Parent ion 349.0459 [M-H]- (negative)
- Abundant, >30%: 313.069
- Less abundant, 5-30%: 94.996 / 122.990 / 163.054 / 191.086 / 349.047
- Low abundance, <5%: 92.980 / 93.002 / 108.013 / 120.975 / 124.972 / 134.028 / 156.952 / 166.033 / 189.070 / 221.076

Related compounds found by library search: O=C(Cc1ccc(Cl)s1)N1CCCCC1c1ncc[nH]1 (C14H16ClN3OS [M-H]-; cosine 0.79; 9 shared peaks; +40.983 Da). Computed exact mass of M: 350.0526. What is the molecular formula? C13H19ClN2O3S2. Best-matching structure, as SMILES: CCS(=O)(=O)NC1CCN(C(=O)Cc2ccc(Cl)s2)CC1. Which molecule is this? N-{1-[2-(5-chlorothiophen-2-yl)acetyl]piperidin-4-yl}ethane-1-sulfonamide. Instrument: Bruker timsTOF Pro 2. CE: stepped 20/40/60 eV. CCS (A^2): 184.5.
